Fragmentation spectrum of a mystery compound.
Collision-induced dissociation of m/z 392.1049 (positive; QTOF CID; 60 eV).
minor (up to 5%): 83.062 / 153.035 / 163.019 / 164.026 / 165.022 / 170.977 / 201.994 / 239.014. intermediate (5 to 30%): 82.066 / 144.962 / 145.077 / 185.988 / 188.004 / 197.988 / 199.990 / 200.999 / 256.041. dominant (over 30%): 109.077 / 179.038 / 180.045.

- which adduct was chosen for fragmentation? [M+H]+
- So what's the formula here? C18H19Cl2N5O
- SMILES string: Cc1nn(-c2ccc(Cl)c(Cl)c2)c(NC(=O)C(C)c2cnn(C)c2)c1C
- What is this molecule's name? N-[1-(3,4-dichlorophenyl)-3,4-dimethyl-1H-pyrazol-5-yl]-2-(1-methyl-1H-pyrazol-4-yl)propanamide
